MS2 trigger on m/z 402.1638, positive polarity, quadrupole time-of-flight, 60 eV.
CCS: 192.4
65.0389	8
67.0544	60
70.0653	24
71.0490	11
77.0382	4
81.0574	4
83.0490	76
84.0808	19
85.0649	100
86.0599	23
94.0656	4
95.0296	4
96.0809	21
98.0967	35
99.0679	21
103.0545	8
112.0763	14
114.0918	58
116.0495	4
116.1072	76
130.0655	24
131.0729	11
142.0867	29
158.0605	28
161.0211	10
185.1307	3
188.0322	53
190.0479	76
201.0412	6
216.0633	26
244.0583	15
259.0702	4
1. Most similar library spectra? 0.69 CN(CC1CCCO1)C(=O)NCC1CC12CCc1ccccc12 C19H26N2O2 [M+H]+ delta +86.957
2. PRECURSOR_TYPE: [M+H]+
3. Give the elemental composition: C18H22F3N3O4
4. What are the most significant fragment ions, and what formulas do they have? 190.0479 C8H7F3NO+, 85.0649 C5H9O+, 83.0490 C5H7O+
5. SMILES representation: O=C(NC1CCN(c2cccc(OC(F)(F)F)c2)C1=O)N(C)C1CCCOC1
